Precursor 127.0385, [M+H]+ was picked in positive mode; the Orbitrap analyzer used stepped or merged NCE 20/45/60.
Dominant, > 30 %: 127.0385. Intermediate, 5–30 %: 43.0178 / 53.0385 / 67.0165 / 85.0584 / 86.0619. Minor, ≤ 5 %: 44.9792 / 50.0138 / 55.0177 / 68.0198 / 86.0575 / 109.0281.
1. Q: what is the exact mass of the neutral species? 126.0317
2. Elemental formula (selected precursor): C6H7O3+
3. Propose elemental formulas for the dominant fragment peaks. 109.0281 C6H5O2+, 53.0385 C4H5+
4. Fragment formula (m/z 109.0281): C6H5O2+
5. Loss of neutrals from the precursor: H2O (water) to 109.0281
6. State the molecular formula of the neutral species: C6H6O3
7. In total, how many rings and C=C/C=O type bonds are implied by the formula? 4
8. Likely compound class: Pyranones and derivatives
9. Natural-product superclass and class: Polyketides > Cyclic polyketides > 4-pyrone derivatives
10. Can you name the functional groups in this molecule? phenol
11. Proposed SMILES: Cc1occc(=O)c1O
12. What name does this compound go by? MALTOL
13. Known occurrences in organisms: Passiflora incarnata, Cercidiphyllum japonicum, among others
